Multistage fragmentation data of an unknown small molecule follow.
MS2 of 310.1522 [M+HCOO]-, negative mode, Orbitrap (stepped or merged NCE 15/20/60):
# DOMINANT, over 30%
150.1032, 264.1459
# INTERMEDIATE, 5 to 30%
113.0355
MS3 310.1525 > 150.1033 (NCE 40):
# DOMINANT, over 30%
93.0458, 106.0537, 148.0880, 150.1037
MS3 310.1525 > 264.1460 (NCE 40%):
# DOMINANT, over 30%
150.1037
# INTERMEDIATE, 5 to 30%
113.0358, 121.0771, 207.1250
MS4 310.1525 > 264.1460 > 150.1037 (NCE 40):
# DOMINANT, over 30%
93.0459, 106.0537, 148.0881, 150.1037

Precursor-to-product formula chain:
C13H20N5O4- -(C5H8N2O4)-> C8H12N3-
C13H20N5O4- -(CH2O2)-> C12H18N5O2- -(C4H6N2O2)-> C8H12N3-
{"formula": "C12H19N5O2", "smiles": "CNC(=O)NCC(=O)N1CCC(c2cnc[nH]2)CC1", "name": "1-{2-[4-(1H-imidazol-4-yl)piperidin-1-yl]-2-oxoethyl}-3-methylurea"}
